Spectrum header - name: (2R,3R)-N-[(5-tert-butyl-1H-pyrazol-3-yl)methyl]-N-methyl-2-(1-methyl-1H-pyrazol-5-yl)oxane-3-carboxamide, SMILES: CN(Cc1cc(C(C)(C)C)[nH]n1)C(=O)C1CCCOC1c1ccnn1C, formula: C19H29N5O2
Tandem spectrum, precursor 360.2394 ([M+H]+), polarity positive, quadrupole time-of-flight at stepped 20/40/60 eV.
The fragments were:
> 30 %: 360.239 [C19H30N5O2+] / 137.108 [C8H13N2+] | 5–30 %: 224.140 [C11H18N3O2+] / 194.130 [C10H16N3O+] / 193.098 [C10H13N2O2+] / 168.150 [C9H18N3+] / 167.119 [C9H15N2O+] / 122.085 [C7H10N2+]
